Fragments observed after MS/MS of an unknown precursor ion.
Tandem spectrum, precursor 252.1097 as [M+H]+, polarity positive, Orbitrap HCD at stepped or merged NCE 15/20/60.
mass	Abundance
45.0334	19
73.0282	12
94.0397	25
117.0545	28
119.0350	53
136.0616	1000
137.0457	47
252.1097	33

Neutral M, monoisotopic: 251.1018. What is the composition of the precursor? C10H14N5O3+. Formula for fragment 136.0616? C5H6N5+. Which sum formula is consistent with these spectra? C10H13N5O3. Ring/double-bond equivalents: 7. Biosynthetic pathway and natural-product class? Carbohydrates; Nucleosides; Purine nucleos(t)ides. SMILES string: n1(C2CC(O)C(CO)O2)cnc2c(N)ncnc21. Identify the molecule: 2'-deoxyadenosine.
